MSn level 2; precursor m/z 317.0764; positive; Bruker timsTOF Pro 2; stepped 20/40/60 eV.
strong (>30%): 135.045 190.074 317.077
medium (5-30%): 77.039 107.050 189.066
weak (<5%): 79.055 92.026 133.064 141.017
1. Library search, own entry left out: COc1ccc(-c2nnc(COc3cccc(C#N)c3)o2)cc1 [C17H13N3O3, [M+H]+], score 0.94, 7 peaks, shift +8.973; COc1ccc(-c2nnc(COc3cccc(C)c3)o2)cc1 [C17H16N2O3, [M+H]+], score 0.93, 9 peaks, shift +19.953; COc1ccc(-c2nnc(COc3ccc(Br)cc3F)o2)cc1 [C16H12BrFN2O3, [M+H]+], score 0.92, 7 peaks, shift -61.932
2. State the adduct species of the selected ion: [M+H]+
3. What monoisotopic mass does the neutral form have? 316.0682
4. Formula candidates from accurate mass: C16H13FN2O2S (+3.0 ppm), C15H15ClF2O3 (+4.3 ppm), C8H18ClFN6S2 (-5.0 ppm); 77 CHNOPSFCl formulas within 10 ppm
5. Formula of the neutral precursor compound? C16H13FN2O2S
6. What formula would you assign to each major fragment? 190.074 C10H10N2O2+; 189.066 C10H9N2O2+; 141.017 C7H6FS+; 107.050 C7H7O+
7. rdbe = 11
8. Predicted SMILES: COc1ccc(-c2nnc(CSc3ccc(F)cc3)o2)cc1
